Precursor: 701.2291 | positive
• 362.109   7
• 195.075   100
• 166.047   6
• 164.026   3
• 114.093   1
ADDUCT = [2M+Na]+
FORMULA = C16H16F3N3O2
PRECURSOR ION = C32H32F6N6NaO4+
SMILES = NC(=O)C1CN(Cc2cc(-c3ccccc3)on2)CC1C(F)(F)F
INSTRUMENT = Bruker timsTOF Pro 2
COLLISION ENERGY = 60 eV
CCS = 246.8
